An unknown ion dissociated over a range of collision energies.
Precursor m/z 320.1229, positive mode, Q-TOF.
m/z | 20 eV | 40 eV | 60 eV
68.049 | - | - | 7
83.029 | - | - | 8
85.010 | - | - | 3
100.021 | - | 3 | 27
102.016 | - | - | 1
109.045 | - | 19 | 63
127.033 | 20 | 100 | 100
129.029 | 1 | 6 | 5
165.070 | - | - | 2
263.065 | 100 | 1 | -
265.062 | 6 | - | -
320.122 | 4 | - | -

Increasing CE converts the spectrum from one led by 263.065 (C13H12FN2OS+) to one led by 127.033 (C5H7N2S+).
{"adduct": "[M+H]+", "fragments": "263.065 C13H12FN2OS+; 127.033 C5H7N2S+; 109.045 C7H6F+", "formula": "C16H18FN3OS", "smiles": "CCN1CCc2nc(NC(=O)Cc3cccc(F)c3)sc2C1"}
